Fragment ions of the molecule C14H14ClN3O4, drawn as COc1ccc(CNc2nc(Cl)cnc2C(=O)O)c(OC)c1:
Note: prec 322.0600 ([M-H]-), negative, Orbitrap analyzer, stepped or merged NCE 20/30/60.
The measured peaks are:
|m/z|相対強度|
|:-:|:-:|
|92.0248|5|
|95.0245|3|
|112.9907|9|
|185.0348|20|
|212.0459|30|
|215.0333|2|
|227.0696|33|
|242.0921|5|
|246.0435|6|
|248.0227|36|
|262.0379|16|
|263.0458|46|
|278.0692|35|
|322.0569|100|
